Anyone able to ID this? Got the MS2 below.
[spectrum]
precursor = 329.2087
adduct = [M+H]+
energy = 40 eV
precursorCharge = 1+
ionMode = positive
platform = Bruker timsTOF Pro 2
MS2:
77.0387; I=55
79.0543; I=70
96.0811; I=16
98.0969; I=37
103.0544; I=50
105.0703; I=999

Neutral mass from [M+H]+: 329.2087 - 1.0073 = 328.2014 Da.
At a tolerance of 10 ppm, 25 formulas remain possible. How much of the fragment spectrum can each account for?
C17H24N6O +0.8 ppm, 100%
C14H25FN6O2 -2.7 ppm, 100%
C15H29N4O2P -4.2 ppm, 100%
Candidate C17H24N6O preferred (+0.8 ppm, RDBE 9); candidates such as C14H25FN6O2 achieve the same coverage only with more heteroatom kinds.
MS2 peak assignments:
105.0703 C8H9+, loss of C9H16N6O
103.0544 C8H7+, loss of C9H18N6O
98.0969 C6H12N+, loss of C11H13N5O
79.0543 C6H7+, loss of C11H18N6O
77.0387 C6H5+, loss of C11H20N6O; phenyl
Compound: Cc1ccc(CN2CCC(CNC(=O)Cn3cnnn3)CC2)cc1; Formula: C17H24N6O
